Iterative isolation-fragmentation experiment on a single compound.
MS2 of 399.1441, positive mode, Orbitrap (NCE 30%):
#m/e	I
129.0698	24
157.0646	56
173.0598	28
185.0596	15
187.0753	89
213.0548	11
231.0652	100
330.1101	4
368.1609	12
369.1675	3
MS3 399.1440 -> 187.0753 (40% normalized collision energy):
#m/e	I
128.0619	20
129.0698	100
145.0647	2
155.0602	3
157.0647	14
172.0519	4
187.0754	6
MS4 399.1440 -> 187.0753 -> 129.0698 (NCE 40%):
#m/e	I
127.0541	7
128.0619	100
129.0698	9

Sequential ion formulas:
C22H23O7+ -(C10H12O5)-> C12H11O2+ -(C2H2O2)-> C10H9+
Adduct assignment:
[M+H]+
Which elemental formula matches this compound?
C22H22O7
State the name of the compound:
Deoxypodophyllotoxin
Annotated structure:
COc1cc(C2c3cc4c(cc3CC3COC(=O)C32)OCO4)cc(OC)c1OC
Natural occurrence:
Anthriscus sylvestris, Podophyllum peltatum, Sinopodophyllum hexandrum and 25 more
